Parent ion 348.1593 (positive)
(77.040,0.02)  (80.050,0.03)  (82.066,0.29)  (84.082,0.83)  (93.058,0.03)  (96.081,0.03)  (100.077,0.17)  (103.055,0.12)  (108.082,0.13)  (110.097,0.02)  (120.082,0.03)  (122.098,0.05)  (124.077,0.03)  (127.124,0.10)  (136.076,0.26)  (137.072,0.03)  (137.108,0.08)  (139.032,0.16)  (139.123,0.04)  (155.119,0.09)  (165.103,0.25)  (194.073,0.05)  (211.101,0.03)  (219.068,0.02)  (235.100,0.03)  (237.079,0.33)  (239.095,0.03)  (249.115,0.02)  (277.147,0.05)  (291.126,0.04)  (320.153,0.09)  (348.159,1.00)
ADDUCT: [M+H]+
FORMULA: C17H22ClN5O
FRAGMENTS: 139.032 C8H8Cl+; 122.098 C8H12N+; 103.055 C8H7+; 84.082 C5H10N+; 82.066 C5H8N+
DIAGNOSTIC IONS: 84.082 = tetrahydropyridinium (piperidine type), 77.040 = phenyl
GROUPS: amide, secondary amine, benzene ring, piperidine, aryl chloride
SMILES: C1CNCCC1n1nnc(C(=O)NCCc2cccc(Cl)c2)c1C
INSTRUMENT: Bruker timsTOF Pro 2
COLLISION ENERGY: stepped 20/40/60 eV
CCS: 183.7
